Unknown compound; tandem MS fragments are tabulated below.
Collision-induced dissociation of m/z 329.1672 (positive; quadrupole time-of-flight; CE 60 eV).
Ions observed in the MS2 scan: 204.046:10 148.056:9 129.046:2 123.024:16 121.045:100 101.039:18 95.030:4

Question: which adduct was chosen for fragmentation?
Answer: [M+H]+
Question: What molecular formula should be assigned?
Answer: C19H21FN2O2
Question: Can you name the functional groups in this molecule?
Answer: amide, benzene ring, aryl fluoride
Question: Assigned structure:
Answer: CC1(C)CN(C(=O)Cc2coc(-c3ccc(F)cc3)n2)C1C1CC1
